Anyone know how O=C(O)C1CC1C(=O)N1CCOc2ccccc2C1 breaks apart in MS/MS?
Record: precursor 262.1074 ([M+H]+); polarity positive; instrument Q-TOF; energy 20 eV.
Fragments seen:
**Tall (over 30%)** 156.0664
**Medium (5 to 30%)** 244.0990; 150.0917; 138.0558; 113.0243
**Short (up to 5%)** 262.1089; 133.0669; 110.0604
CCS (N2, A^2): 157.3
